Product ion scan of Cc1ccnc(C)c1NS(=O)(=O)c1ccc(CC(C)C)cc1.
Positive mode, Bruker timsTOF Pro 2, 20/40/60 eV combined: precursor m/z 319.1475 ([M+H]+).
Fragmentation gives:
319.1488 (100), 122.0847 (80), 121.0768 (10), 94.0657 (8), 107.0613 (8), 80.0500 (3)
Ion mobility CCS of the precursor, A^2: 179.7
